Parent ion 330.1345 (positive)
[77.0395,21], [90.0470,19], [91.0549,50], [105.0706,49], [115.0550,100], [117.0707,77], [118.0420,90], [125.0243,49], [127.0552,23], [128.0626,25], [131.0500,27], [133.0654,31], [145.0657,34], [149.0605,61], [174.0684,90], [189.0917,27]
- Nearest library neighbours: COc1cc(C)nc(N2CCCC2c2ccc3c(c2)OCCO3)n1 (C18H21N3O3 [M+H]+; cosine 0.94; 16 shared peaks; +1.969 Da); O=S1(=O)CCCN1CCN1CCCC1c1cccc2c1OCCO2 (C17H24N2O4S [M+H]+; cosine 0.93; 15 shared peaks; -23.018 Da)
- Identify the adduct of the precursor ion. [M+H]+
- Formula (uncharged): C18H19NO5
- Precursor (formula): C18H20NO5+
- MS2 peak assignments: 174.0684 C11H10O2+; 149.0605 C9H9O2+; 118.0420 C8H6O+; 117.0707 C9H9+; 115.0550 C9H7+
- Which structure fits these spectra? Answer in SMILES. O=C(O)c1occc1CN1CCCC1c1cccc2c1OCCO2
- Instrument: Bruker timsTOF Pro 2
- Energy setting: 60 eV
- Collision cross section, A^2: 167.3
